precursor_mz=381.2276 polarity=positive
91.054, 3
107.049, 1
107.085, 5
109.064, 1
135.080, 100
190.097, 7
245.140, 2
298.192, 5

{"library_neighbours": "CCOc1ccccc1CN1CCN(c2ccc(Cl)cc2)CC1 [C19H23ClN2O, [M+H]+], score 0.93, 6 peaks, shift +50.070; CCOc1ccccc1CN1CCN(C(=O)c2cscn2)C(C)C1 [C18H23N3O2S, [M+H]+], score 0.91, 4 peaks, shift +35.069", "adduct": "[M+H]+", "neutral_mass": "380.2212", "candidate_formulas": "C14H32N6O4S (-0.7 ppm), C15H25FN10O (+1.7 ppm), C22H28N4O2 (-2.4 ppm), C15H33N4O5P (+3.9 ppm), C15H28N10S (-4.2 ppm); 24 CHNOPSFCl formulas within 5 ppm", "formula": "C22H28N4O2", "fragments": "298.192 C18H24N3O+, 190.097 C10H12N3O+, 135.080 C9H11O+, 107.085 C8H11+", "groups": "amide; secondary amine; benzene ring; pyridine; pyrrolidine", "smiles": "CCOc1ccccc1CNC1CCN(c2ccc(C(=O)NC3CC3)cn2)C1", "name": "N-CYCLOPROPYL-6-(3-{[(2-ETHOXYPHENYL)METHYL]AMINO}PYRROLIDIN-1-YL)PYRIDINE-3-CARBOXAMIDE", "instrument": "Orbitrap ID-X", "collision_energy": "30% (normalized)"}
